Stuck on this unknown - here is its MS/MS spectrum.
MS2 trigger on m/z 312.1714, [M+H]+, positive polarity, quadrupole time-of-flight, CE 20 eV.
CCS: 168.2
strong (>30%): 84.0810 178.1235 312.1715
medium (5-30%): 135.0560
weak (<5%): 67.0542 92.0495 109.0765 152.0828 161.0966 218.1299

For [M+H]+ the neutral molecule weighs 312.1714 - 1.0073 = 311.1641.
10 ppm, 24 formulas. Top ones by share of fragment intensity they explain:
C15H22FN3O3 -1.3 ppm, 100%
C18H21N3O2 +2.4 ppm, 100%
C11H18FN9O +7.4 ppm, 100%
C15H25N3O2S -8.4 ppm, 100%
Fragment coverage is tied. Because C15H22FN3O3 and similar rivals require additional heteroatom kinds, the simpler C18H21N3O2 is chosen (+2.4 ppm; RDBE 10).
Peak-by-peak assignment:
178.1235 C11H16NO+, loss of C7H6N2O
161.0966 C11H13O+, loss of C7H9N3O
135.0560 C7H7N2O+, loss of C11H15NO
109.0765 C6H9N2+, loss of C12H13NO2
84.0810 C5H10N+, loss of C13H12N2O2
Bond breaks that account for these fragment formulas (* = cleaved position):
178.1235 *NC1CCCC1Oc1ccccc1
161.0966 *C1CCCC1Oc1ccccc1
135.0560 *C(=O)NCc1cccnc1
109.0765 *NCc1cccnc1
Identified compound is 3-(2-phenoxycyclopentyl)-1-[(pyridin-3-yl)methyl]urea; C18H21N3O2; O=C(NCc1cccnc1)NC1CCCC1Oc1ccccc1
